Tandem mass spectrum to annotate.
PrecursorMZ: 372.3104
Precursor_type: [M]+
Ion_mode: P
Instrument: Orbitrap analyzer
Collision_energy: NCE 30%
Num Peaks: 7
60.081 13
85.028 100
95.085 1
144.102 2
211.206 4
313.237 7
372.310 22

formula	C21H42NO4+
np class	Fatty acids / Fatty esters
smiles	CCCCCCCCCCCCCC(=O)OC(CC(=O)O)C[N+](C)(C)C
name	Tetradecanoylcarnitine
